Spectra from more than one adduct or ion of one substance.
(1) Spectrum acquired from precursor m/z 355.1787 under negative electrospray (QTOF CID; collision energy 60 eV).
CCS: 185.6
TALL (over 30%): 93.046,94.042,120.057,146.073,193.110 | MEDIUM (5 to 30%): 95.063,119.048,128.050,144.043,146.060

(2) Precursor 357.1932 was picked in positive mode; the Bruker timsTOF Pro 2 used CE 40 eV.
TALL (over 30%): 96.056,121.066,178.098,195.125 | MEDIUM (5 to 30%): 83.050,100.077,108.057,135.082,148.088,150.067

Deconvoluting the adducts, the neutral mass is 356.1860 from 355.1787 as [M-H]-; 356.1859 from 357.1932 as [M+H]+.
Candidate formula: C19H24N4O3. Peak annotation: from the [M-H]- precursor, 193.110 C9H13N4O-, 146.073 C8H8N3-, 120.057 C6H6N3-, 94.042 C4H4N3-, 93.046 C5H5N2-. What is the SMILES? COc1ccccc1CCC(=O)NC1CCOCC1Nc1ccncn1. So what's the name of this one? 3-(2-methoxyphenyl)-N-[(3S,4S)-3-[(pyrimidin-4-yl)amino]oxan-4-yl]propanamide.
